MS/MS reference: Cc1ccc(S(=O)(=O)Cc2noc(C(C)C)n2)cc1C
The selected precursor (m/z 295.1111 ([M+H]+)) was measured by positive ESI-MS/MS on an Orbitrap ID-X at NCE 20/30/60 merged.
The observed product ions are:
41.0385 = 12 <C3H5+>; 43.0541 = 18 <C3H7+>; 91.0538 = 11 <C7H7+>; 126.0785 = 24 <C6H10N2O+>; 146.0836 = 23; 153.0367 = 25 <C8H9OS+>; 161.1072 = 100; 295.1112 = 64 <C14H19N2O3S+>
